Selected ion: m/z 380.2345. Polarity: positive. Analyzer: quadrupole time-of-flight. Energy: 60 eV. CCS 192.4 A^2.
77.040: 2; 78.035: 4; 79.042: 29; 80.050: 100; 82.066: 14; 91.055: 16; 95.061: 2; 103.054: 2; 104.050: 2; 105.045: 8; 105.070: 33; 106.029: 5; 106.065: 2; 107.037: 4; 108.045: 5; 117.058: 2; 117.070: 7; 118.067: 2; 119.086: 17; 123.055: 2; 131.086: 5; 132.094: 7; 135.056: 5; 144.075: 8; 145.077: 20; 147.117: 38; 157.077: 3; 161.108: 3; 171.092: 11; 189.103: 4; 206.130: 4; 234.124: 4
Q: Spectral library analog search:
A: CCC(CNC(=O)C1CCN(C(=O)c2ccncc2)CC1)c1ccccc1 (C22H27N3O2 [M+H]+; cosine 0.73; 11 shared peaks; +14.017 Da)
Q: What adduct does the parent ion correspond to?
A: [M+H]+
Q: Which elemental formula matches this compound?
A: C23H29N3O2
Q: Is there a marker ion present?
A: 91.055 = benzyl/tropylium
Q: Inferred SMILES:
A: CC(C)c1ccc(C(C)NC(=O)C2CCN(C(=O)c3ccncc3)CC2)cc1
